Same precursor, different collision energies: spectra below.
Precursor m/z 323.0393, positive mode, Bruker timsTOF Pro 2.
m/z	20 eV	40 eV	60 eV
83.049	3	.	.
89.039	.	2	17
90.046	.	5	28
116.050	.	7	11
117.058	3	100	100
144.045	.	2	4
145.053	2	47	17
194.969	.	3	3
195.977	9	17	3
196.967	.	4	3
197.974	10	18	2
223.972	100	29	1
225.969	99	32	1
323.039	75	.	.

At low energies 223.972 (C9H7BrNO+) dominates the spectrum; 117.058 (C8H7N+) does so at high energies.
So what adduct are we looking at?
[M+H]+
What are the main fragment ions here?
223.972 C9H7BrNO+; 195.977 C8H7BrN+; 145.053 C9H7NO+; 117.058 C8H7N+; 116.050 C8H6N+
What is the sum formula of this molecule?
C14H15BrN2O2
SMILES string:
O=C(NC1C2COCC21)c1cc(Br)cnc1C1CC1
